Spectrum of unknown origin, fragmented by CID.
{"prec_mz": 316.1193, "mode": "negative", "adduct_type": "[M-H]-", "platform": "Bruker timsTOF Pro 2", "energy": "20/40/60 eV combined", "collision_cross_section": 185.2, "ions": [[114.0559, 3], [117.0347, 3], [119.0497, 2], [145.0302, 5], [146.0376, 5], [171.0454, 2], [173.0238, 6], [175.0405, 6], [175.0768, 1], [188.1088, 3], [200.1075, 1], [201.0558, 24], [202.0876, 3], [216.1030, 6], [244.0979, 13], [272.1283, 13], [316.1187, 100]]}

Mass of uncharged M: 317.1263. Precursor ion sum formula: C17H18NO5-. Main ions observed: 272.1283 C16H18NO3-; 244.0979 C14H14NO3-; 201.0558 C12H9O3-; 175.0405 C10H7O3-; 173.0238 C10H5O3-. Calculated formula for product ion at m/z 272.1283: C16H18NO3-. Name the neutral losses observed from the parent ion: CO2 (carbon dioxide) to 272.1283. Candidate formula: C17H19NO5. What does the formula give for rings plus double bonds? 9. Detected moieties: carboxylic acid; amide; benzene ring; pyrrolidine. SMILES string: O=C(O)C1CCCN1C(=O)C1CC1c1ccc2c(c1)OCCO2.
